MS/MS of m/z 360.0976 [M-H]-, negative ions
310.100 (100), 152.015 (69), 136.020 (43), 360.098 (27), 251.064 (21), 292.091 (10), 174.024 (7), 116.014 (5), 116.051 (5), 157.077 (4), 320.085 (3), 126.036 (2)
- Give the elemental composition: C18H14F3N3O2
- Major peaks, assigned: 320.085 C18H11FN3O2-; 310.100 C17H13FN3O2-; 251.064 C12H9F2N2O2-; 157.077 C10H9N2-; 152.015 C7H3FNO2-; 136.020 C7H3FNO-; 116.014 C7H2NO-
- Precursor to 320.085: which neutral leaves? F2H2
- Does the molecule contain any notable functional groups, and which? amide; benzene ring; pyrazole; aryl fluoride
- Translate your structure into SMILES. Cc1nn(-c2ccccc2)cc1C(=O)Nc1ccc(F)cc1OC(F)F
- Instrument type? Bruker timsTOF Pro 2
- Energy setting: stepped 20/40/60 eV
- CCS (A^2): 181.6
